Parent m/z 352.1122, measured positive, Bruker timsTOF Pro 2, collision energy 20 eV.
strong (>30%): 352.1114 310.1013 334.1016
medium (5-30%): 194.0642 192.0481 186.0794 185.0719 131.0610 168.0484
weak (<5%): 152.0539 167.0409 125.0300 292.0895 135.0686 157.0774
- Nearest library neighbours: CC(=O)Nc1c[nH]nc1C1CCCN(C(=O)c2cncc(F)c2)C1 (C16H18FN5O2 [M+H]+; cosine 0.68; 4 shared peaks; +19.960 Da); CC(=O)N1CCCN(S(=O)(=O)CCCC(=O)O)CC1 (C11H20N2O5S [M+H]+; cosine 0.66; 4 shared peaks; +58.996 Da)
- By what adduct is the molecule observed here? [M+H]+
- Identify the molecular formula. C19H17N3O2S
- Major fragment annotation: 334.1016 C19H16N3OS+, 310.1013 C17H16N3OS+, 194.0642 C10H12NOS+, 192.0481 C10H10NOS+, 186.0794 C11H10N2O+
- Please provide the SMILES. CC(=O)Nc1ccc(SC2CCN(c3ccc(C#N)cc3)C2=O)cc1
